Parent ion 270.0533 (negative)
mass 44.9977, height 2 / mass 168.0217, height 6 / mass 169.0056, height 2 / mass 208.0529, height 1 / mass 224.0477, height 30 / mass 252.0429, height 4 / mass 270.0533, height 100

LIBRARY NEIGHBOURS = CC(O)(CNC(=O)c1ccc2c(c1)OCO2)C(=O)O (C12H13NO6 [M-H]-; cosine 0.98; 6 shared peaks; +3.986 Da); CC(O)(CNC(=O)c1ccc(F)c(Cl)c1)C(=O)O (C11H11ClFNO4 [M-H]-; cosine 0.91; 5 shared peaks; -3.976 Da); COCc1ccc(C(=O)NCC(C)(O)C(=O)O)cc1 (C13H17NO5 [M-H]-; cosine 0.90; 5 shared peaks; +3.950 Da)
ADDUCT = [M-H]-
FORMULA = C12H14ClNO4
FRAGMENTS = 252.0429 C12H11ClNO3-, 224.0477 C11H11ClNO2-, 168.0217 C8H7ClNO-
NEUTRAL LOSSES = H2O (water) to 252.0429; CH2O2 (formic acid (or H2O + CO)) to 224.0477
GROUPS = carboxylic acid; amide; alcohol; benzene ring; aryl chloride
SMILES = N(CC(C)(O)C(=O)O)C(=O)c1ccc(C)c(Cl)c1
INSTRUMENT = Orbitrap ID-X
COLLISION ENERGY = 20% (normalized)
